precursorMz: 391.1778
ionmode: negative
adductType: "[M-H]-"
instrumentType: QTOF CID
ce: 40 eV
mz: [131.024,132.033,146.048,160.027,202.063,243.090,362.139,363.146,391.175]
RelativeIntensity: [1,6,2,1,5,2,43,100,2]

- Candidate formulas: C22H24N4O3 (+0.6 ppm), C19H31ClF2N2S (-3.5 ppm), C20H34Cl2O3 (-8.7 ppm); 92 CHNOPSFCl formulas within 10 ppm
- Which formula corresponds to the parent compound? C22H24N4O3
- Major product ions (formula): 363.146 C20H19N4O3-, 362.139 C20H18N4O3-, 132.033 C7H4N2O-
- NEUTRAL_LOSSES: C2H4 (ethylene) to 363.146
- Substructures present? amide; benzene ring; piperazine; imidazole
- Propose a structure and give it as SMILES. CCOc1nc2cc(C(=O)N3CCN(C(=O)c4ccc(C)cc4)CC3)ccc2[nH]1
